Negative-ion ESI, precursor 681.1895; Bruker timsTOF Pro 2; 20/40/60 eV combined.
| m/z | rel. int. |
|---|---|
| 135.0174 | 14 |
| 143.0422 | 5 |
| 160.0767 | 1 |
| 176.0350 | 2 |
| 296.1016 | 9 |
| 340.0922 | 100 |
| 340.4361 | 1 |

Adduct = [2M-H]-
Formula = C15H14F3N3O3
Precursor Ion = C30H27F6N6O6-
Fragments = 296.1016 C14H13F3N3O-, 135.0174 C4H2F3N2-
Smiles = Cc1ccc(NC(=O)C(C)n2ccc(C(F)(F)F)n2)cc1C(=O)O
